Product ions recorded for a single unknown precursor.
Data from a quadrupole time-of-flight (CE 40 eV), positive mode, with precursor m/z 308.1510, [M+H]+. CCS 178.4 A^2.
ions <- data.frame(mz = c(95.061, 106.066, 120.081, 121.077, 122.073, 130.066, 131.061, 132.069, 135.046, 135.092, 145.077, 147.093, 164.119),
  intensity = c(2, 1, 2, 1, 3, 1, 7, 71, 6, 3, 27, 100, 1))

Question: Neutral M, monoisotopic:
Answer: 307.1433
Question: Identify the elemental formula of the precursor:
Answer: C17H18N5O+
Question: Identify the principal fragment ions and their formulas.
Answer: 147.093 C9H11N2+, 145.077 C9H9N2+, 135.092 C8H11N2+, 132.069 C8H8N2+, 131.061 C8H7N2+
Question: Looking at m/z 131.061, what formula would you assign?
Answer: C8H7N2+
Question: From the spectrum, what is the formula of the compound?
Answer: C17H17N5O
Question: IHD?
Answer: 12
Question: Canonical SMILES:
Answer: Cc1ccnc(C(NC(=O)Nc2ccc(C#N)cc2)C2CC2)n1
